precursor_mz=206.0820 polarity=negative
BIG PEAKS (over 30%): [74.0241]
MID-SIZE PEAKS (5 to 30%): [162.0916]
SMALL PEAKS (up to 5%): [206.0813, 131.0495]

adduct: [M-H]-
neutral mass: 207.0895
candidate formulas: C9H15F2NS (-0.2 ppm), C11H13NO3 (-1.3 ppm), C6H14ClN5O (+2.8 ppm), C5H14N5O2P (+3.7 ppm)
formula: C11H13NO3
precursor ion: C11H12NO3-
fragments: 162.0916 C10H12NO-, 131.0495 C9H7O-, 74.0241 C2H4NO2-
smiles: O=C(O)CNC(=O)CCc1ccccc1
name: Phenylpropionylglycine
instrument: Orbitrap ID-X
collision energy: NCE 30%
